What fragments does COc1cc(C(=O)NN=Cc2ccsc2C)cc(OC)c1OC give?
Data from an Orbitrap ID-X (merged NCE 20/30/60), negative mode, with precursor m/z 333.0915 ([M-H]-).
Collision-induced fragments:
(41.9980, 95) (137.0236, 276) (152.0471, 72) (153.0186, 358) (178.0501, 76)
(180.0420, 233) (210.0765, 81) (333.0912, 999)
